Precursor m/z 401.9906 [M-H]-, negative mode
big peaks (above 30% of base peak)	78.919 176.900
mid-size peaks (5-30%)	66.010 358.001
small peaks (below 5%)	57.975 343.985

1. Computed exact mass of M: 402.9990
2. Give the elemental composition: C17H14BrN3O2S
3. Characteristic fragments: 78.919 = bromide
4. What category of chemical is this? Azoles / Triazoles
5. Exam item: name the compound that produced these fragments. Lesinurad
6. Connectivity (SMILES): O=C(O)CSc1nnc(Br)n1-c1ccc(C2CC2)c2ccccc12
7. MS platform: Orbitrap ID-X, MSn scans merged into one pseudo-MS2
8. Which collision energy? stepped or merged NCE 15/20/40/60
